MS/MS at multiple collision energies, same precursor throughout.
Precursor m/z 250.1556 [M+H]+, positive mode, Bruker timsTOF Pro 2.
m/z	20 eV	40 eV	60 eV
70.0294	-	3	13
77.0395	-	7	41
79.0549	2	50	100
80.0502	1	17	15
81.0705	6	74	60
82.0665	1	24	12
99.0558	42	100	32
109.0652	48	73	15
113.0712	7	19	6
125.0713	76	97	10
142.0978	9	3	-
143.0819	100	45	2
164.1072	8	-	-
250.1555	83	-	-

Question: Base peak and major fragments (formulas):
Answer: 125.0713 C6H9N2O+; 113.0712 C5H9N2O+; 109.0652 C7H9O+; 99.0558 C4H7N2O+; 82.0665 C5H8N+; 81.0705 C6H9+; 80.0502 C5H6N+; 79.0549 C6H7+
Question: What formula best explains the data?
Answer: C13H19N3O2
Question: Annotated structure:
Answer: O=C(C1C2CCCC21)N1CC(N2CCNC2=O)C1
